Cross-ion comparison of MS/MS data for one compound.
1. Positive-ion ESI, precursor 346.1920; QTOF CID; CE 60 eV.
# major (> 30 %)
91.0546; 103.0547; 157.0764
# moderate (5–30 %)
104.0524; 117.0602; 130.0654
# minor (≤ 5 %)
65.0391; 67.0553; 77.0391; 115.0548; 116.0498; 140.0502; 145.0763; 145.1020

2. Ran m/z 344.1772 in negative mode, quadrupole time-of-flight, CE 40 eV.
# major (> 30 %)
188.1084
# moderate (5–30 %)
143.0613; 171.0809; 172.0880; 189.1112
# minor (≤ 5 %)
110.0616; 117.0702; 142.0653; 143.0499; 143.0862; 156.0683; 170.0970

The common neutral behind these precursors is 345.1847 from 346.1920 as [M+H]+, 345.1845 from 344.1772 as [M-H]-.
FORMULA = C22H23N3O
FRAGMENTS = from the [M+H]+ precursor, 157.0764 C10H9N2+, 130.0654 C9H8N+, 103.0547 C8H7+, 91.0546 C7H7+
SMILES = O=C(NCc1ncc(-c2ccccc2)[nH]1)C1CCCC1c1ccccc1
NAME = 2-phenyl-N-[(5-phenyl-1H-imidazol-2-yl)methyl]cyclopentane-1-carboxamide
